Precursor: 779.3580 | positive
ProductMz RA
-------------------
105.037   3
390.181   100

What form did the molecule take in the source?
[2M+H]+
Composition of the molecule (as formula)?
C23H23N3O3
Precursor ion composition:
C46H47N6O6+
Fragment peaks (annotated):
390.181 C23H24N3O3+
Identify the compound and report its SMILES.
O=C(Cn1ccc(=O)c2ccccc21)N1CCCN(C(=O)c2ccccc2)CC1
Instrument:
Bruker timsTOF Pro 2
Energy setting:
stepped 20/40/60 eV
Collision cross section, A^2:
283.6
